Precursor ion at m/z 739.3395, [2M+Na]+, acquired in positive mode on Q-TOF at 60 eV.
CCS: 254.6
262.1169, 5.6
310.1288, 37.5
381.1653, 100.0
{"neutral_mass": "358.1753", "formula": "C17H22N6O3", "precursor_ion": "C34H44N12NaO6+", "smiles": "N1(C(=O)NCC)CCC(NC(=O)CCc2nc(-c3ccccn3)no2)C1"}
